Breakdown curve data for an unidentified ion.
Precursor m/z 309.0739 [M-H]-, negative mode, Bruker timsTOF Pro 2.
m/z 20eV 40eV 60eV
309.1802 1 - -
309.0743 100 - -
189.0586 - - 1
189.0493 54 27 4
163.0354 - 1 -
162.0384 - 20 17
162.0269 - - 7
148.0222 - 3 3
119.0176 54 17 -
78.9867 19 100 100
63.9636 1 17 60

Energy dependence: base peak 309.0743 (C14H17N2O2S2-) at low CE -> 78.9867 (CH3O2S-) at high CE.
Give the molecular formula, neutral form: C14H18N2O2S2
Elucidated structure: Cc1ccc2sc(NC(C)C3(S(C)(=O)=O)CC3)nc2c1
